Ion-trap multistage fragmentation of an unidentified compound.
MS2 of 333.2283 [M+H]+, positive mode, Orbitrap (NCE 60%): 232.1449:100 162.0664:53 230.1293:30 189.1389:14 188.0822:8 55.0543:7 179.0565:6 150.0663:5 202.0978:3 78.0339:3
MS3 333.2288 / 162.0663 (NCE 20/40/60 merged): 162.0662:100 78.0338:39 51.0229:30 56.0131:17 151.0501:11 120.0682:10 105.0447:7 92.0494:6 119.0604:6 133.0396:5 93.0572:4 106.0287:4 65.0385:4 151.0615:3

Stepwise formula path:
C18H29N4O2+, minus C10H21NO gives C8H8N3O+
Question: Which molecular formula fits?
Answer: C18H28N4O2
Question: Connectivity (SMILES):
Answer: CC1CCN(c2ccc(CNC(=O)N3CCC(O)CC3)cn2)CC1
